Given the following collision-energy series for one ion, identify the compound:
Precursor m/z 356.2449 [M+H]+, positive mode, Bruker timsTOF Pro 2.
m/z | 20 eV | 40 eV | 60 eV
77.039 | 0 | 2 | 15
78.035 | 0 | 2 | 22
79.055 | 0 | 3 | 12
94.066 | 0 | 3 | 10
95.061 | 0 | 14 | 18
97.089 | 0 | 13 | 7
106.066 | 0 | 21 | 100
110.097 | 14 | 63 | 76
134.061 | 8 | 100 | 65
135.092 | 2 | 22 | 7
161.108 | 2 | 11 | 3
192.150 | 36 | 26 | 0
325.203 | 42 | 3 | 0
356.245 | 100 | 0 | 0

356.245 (C20H30N5O+) dominates at low energy and 106.066 (C7H8N+) at high energy.
Annotate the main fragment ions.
325.203 C19H25N4O+; 192.150 C11H18N3+; 161.108 C10H13N2+; 135.092 C8H11N2+; 134.061 C8H8NO+; 110.097 C7H12N+; 106.066 C7H8N+; 97.089 C6H11N+
What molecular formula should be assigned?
C20H29N5O
Structure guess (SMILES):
c1cnn(C)c1C1C(CN(C)C(=O)c2ccncc2CC)CCCN1C
